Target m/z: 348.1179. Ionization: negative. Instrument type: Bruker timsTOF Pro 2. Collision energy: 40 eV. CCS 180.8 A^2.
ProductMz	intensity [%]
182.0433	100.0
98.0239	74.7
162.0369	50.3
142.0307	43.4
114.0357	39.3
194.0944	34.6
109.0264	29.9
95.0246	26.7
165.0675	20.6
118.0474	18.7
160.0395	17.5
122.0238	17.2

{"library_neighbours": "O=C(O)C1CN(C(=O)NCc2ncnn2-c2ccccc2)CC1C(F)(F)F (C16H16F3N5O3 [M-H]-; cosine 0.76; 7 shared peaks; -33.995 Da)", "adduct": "[M-H]-", "formula": "C14H18F3N3O4", "fragments": "182.0433 C6H7F3NO2-, 162.0369 C6H6F2NO2-, 142.0307 C6H5FNO2-, 122.0238 C6H4NO2-, 118.0474 C5H6F2N-, 109.0264 C4H4F3-, 98.0239 C4H4NO2-, 95.0246 C4H3N2O-", "smiles": "O=C(O)C1CN(C(=O)CCc2nc(C(C)C)no2)CC1C(F)(F)F"}
